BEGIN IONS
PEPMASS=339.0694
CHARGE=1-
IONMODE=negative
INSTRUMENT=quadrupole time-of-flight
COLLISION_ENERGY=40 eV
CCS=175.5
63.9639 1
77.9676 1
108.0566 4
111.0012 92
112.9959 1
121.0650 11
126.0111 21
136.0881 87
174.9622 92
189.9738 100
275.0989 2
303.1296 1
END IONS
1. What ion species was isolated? [M-H]-
2. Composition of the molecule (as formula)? C14H17ClN4O2S
3. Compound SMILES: C1CN(S(=O)(=O)c2ccc(Cl)cc2)CCC1c1n[nH]c(C)n1
